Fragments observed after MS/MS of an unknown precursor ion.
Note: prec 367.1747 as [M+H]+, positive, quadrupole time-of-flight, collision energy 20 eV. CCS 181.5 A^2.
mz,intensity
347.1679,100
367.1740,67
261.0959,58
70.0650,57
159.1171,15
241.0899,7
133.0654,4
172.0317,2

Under [M+H]+, neutral M equals 367.1747 - 1.0073 = 366.1674 Da.
A 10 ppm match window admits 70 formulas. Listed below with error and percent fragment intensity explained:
C20H25ClF2N2 0.0 ppm, 100%
C13H19FN10O2 -0.6 ppm, 100%
C18H21F3N4O +1.9 ppm, 100%
C21H20F2N4 +5.0 ppm, 100%
Fragments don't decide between C18H21F3N4O and C21H20F2N4 here. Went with C18H21F3N4O (+1.9 ppm, RDBE 9).
Main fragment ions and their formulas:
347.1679 C18H21F2N4O+, loss of hydrogen fluoride (FH)
261.0959 C10H12F3N4O+, loss of C8H10
241.0899 C10H11F2N4O+, loss of C8H11F
159.1171 C12H15+, loss of C6H7F3N4O
70.0650 C4H8N+, loss of C14H14F3N3O; pyrrolinium (proline/pyrrolidine immonium)
The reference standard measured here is 2-(2,3-dimethylphenyl)-N-[1-methyl-3-(trifluoromethyl)-1H-pyrazol-4-yl]pyrrolidine-1-carboxamide, C18H21F3N4O, Cc1cccc(C2CCCN2C(=O)Nc2cn(C)nc2C(F)(F)F)c1C.
